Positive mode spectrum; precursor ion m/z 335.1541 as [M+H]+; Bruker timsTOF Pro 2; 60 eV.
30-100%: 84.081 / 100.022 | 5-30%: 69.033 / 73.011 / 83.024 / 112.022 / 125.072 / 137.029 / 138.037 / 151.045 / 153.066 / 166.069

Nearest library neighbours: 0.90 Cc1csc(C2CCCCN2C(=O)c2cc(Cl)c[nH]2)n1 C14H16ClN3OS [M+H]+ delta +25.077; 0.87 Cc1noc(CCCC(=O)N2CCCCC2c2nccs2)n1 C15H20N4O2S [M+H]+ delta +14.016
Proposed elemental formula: C16H22N4O2S
Formula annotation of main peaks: 112.022 C5H6NS+, 100.022 C4H6NS+, 84.081 C5H10N+
Can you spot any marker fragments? 84.081 = tetrahydropyridinium (piperidine type)
Key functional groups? amide, piperidine, thiazole
Translate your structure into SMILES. Cc1csc(C2CCCCN2C(=O)CCCc2nc(C)no2)n1
Can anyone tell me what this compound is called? 4-(3-methyl-1,2,4-oxadiazol-5-yl)-1-[2-(4-methyl-1,3-thiazol-2-yl)piperidin-1-yl]butan-1-one
